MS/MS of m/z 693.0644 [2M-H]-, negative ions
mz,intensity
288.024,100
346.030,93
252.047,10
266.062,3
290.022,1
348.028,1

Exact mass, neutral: 347.0361
Predicted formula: C17H11ClFNO4
Fragment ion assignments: 266.062 C16H9FNO2-
Enter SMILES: o1c(C(Cl)=Cc2cccc(OCC(=O)O)c2)nc2cc(F)ccc12
MS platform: Bruker timsTOF Pro 2
Energy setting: stepped 20/40/60 eV
Collision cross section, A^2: 235.7
